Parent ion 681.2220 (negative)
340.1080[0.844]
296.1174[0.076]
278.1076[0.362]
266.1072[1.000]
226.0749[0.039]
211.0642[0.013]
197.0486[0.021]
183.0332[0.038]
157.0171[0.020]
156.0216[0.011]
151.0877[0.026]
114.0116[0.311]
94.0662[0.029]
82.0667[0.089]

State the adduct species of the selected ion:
[2M-H]-
Which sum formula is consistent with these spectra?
C15H20ClN3O4
Interpreted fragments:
296.1174 C14H19ClN3O2-, 266.1072 C13H17ClN3O-, 226.0749 C10H13ClN3O-, 114.0116 C5H5ClN-, 82.0667 C5H8N-
Structure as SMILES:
Cn1cc(Cl)cc1C(=O)N1CCN(C2(C(=O)O)CCOC2)CC1
MS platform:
Bruker timsTOF Pro 2
Collision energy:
60 eV
CCS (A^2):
254.0
